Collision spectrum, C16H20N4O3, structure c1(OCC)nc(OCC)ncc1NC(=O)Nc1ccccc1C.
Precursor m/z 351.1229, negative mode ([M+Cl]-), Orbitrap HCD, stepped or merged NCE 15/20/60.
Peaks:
93.034	29
106.066	43
124.014	53
126.030	63
153.053	59
154.061	77
182.092	100
315.146	73
351.125	73
